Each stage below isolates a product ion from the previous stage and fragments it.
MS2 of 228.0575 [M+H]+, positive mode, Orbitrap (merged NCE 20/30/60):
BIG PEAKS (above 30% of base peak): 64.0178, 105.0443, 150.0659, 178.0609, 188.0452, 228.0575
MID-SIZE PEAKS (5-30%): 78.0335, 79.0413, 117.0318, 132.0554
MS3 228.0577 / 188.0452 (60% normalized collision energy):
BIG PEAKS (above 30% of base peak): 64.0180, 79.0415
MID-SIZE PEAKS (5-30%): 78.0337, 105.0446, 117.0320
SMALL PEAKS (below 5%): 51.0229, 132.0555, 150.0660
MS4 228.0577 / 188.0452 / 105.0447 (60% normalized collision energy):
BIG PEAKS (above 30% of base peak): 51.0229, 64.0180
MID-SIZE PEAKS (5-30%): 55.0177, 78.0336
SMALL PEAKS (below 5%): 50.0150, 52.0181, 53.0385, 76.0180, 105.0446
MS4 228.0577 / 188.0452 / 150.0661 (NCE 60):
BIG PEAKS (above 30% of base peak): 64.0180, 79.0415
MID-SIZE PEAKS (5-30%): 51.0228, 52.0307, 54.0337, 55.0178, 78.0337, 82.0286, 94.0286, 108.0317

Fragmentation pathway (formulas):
C9H8F2N3O2+, minus F2H2 gives C9H6N3O2+
- Which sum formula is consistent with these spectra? C9H7F2N3O2
- Best-matching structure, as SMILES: Cn1ncc2nc(C(F)F)c(C(=O)O)cc21
